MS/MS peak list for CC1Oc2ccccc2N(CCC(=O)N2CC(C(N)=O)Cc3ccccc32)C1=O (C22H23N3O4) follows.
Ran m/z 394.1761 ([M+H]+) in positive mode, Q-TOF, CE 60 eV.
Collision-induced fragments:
103.0543:6 107.0495:4 120.0450:83 121.0652:4 131.0497:8 132.0812:5 148.0764:100 164.0718:7
Ion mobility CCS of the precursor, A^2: 189.8
